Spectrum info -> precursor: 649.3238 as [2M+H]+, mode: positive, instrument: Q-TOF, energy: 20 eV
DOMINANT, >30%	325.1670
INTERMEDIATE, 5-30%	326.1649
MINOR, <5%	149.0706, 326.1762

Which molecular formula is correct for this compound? C18H20N4O2. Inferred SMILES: CC1CN(C(=O)C2CC2c2cnn(C)c2)c2ccccc2NC1=O.
